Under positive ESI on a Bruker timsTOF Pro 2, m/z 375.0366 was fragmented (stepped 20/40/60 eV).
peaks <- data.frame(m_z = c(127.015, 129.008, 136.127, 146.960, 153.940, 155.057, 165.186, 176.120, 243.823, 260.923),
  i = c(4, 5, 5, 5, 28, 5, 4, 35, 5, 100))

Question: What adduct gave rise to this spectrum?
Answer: [M+H]+
Question: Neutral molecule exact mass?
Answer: 374.0300
Question: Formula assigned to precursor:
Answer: C14H20BrN2O3S+
Question: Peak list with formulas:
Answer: 260.923 C8H6BrO3S+, 153.940 C6H3Br+
Question: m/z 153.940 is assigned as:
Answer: C6H3Br+
Question: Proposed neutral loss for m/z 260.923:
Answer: C6H14N2
Question: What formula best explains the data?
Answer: C14H19BrN2O3S
Question: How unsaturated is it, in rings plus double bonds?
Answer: 6
Question: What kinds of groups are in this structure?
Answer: amide; secondary amine; benzene ring; piperidine; aryl bromide
Question: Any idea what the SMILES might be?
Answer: CNC1CCCN(C(=O)c2cc(S(C)(=O)=O)ccc2Br)C1
